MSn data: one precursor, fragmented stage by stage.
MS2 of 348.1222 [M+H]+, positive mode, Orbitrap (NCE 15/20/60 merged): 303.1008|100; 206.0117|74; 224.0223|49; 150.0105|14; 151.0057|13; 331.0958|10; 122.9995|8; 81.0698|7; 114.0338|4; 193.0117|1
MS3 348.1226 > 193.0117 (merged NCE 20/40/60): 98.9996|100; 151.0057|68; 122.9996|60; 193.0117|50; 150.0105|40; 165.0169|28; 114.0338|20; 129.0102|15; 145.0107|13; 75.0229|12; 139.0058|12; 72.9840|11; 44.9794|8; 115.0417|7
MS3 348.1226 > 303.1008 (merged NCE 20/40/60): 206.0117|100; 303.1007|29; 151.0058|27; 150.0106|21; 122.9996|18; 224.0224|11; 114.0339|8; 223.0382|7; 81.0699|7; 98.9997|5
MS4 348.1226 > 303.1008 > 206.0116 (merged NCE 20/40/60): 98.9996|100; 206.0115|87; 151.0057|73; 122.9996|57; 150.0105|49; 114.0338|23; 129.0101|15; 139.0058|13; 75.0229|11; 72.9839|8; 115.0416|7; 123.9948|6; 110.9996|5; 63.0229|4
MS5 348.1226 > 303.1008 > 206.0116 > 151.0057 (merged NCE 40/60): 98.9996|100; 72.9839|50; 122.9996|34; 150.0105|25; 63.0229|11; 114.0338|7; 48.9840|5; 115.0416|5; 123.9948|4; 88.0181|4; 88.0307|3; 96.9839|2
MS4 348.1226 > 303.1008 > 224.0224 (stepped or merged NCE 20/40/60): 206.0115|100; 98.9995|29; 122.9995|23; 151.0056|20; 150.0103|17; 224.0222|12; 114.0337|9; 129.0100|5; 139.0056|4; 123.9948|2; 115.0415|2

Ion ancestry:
C16H19ClN5O2+ -(CH3NO)-> C15H16ClN4O+ -(C6H11N)-> C9H5ClN3O+ -(C2HNO)-> C7H4ClN2+
1. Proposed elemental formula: C16H18ClN5O2
2. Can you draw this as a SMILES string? NC(=O)C1(NC(=O)c2cnn(-c3ccc(Cl)cc3)n2)CCCCC1
